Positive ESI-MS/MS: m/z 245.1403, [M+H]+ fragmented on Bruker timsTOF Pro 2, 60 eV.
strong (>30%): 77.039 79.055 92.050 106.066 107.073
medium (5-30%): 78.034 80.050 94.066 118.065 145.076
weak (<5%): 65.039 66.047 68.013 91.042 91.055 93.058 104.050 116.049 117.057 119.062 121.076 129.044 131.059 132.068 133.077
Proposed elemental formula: C13H16N4O. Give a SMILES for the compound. CCOc1cc(NCc2cncc(C)c2)ncn1.
